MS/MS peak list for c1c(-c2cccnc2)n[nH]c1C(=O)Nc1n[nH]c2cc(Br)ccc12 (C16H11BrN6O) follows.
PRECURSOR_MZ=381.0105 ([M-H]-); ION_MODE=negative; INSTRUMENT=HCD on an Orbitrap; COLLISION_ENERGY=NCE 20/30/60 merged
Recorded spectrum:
<peaks>
78.9181,100
209.9663,89
381.0096,38
235.9456,31
323.0077,12
338.0048,4
144.0560,4
105.0449,3
</peaks>
